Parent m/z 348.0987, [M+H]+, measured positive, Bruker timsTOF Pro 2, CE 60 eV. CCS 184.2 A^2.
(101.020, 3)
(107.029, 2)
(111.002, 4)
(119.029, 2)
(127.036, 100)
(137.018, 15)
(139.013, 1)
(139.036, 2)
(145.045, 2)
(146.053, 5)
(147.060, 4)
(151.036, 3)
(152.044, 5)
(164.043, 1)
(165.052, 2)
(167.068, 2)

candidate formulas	C12H19ClN5O3P (+0.1 ppm), C17H15F2N3OS (+3.0 ppm), C15H19ClFNO5 (-6.2 ppm); 88 CHNOPSFCl formulas within 10 ppm
formula	C17H15F2N3OS
smiles	O=C(Cc1cn2ccsc2n1)NC(c1cc(F)ccc1F)C1CC1
